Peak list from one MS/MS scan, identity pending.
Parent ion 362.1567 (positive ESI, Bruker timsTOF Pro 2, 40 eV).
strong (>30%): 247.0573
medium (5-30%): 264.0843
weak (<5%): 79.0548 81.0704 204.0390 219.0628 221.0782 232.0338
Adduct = [M+H]+
Neutral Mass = 361.1489
Formula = C20H21F2NO3
Rdbe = 10
Groups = amide, alcohol, methoxy, benzene ring, aryl fluoride
Name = 2',3-difluoro-N-[2-(1-hydroxycyclobutyl)ethyl]-4'-methoxy-[1,1'-biphenyl]-4-carboxamide
Smiles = COc1ccc(-c2ccc(C(=O)NCCC3(O)CCC3)c(F)c2)c(F)c1
